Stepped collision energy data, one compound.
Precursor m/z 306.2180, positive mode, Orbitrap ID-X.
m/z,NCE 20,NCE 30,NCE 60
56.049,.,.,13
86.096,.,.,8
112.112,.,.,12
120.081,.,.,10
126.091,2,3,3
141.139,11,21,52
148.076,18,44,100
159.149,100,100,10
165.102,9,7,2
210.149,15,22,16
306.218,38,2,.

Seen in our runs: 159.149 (C8H19N2O+) tops the low-energy scan, 148.076 (C9H10NO+) tops the high-energy scan.
ADDUCT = [M+H]+
FORMULA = C17H27N3O2
SMILES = CC(C)(O)CN1CCN(C(=O)c2cc3c([nH]2)CCCC3)CC1
